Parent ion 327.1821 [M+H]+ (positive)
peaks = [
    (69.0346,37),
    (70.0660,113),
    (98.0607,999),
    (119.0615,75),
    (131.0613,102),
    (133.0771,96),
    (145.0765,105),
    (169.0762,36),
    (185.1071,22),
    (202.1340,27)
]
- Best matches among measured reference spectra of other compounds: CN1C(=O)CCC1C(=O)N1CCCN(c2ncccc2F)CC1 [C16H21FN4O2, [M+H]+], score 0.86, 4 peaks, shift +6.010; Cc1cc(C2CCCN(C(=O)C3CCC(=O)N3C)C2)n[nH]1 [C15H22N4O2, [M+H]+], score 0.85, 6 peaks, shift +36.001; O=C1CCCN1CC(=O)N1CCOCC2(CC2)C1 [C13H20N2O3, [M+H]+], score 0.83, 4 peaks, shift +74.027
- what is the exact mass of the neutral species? 326.1743
- Predicted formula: C18H22N4O2
- Precursor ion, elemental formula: C18H23N4O2+
- Write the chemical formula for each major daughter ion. 145.0765 C9H9N2+; 98.0607 C5H8NO+; 70.0660 C4H8N+
- Any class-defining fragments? 70.0660 = pyrrolinium (proline/pyrrolidine immonium)
- Propose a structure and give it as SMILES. O=C1CCCN1CC(=O)N1CCCC(c2c[nH]c3ncccc23)C1
- Instrument: Bruker timsTOF Pro 2
- Energy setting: 60 eV
- Collision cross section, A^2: 170.2
